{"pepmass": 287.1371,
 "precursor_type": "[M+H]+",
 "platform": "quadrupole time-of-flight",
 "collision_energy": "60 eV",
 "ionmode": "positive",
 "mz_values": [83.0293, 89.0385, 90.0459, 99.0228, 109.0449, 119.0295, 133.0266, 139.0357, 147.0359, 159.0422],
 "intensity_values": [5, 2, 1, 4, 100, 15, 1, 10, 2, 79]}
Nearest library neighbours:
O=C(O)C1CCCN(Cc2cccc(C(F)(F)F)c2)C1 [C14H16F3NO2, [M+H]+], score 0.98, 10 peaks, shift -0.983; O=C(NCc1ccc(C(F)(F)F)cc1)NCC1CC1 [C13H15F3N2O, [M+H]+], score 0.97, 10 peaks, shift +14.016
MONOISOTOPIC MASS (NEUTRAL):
286.1293
Formula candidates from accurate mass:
C14H17F3N2O (+1.8 ppm), C9H20F2N4O2S (+8.1 ppm), C14H23ClN2S (+9.7 ppm); 29 CHNOPSFCl formulas within 10 ppm
From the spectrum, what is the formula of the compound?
C14H17F3N2O
RDBE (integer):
6
Substructures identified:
urea, benzene ring, trifluoromethyl
What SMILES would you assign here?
c1(CNC(=O)NC2CCCC2)ccc(C(F)(F)F)cc1
